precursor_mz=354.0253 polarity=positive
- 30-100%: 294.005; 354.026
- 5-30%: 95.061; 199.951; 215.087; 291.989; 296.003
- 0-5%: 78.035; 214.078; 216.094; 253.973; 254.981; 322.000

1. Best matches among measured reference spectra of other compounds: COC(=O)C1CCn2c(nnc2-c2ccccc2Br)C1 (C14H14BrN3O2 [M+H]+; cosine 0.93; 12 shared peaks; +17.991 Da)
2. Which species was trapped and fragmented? [M+H]+
3. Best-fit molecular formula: C14H13BrFN3O2
4. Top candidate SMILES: COC(=O)C1CCn2c(nnc2-c2ccc(F)cc2Br)C1
5. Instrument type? Bruker timsTOF Pro 2
6. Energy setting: 40 eV
7. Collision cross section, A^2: 165.9
